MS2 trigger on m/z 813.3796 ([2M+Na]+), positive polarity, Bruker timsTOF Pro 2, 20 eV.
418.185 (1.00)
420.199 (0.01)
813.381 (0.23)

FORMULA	C21H25N5O3
FRAGMENTS	418.185 C21H25N5NaO3+
